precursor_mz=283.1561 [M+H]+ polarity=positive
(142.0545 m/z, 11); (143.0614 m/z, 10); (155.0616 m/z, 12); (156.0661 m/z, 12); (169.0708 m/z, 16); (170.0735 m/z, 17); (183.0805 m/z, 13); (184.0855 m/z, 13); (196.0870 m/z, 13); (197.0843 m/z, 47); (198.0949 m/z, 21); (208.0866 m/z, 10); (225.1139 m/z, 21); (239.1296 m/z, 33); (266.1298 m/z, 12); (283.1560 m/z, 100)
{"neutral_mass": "282.1481", "candidate_formulas": "C16H18N4O (+2.7 ppm), C12H24ClFN2O2 (-7.8 ppm), C9H15FN10 (+8.2 ppm), C13H22N4OS (-9.2 ppm); 19 CHNOPSFCl formulas within 10 ppm", "formula": "C16H18N4O", "groups": "aniline nitrogen; nitrile; benzene ring; pyrazole", "smiles": "C1CCN(c2cccc(-n3cccn3)c2C#N)CC(C)O1", "instrument": "Bruker timsTOF Pro 2", "collision_energy": "20/40/60 eV combined", "ccs": "166.5"}
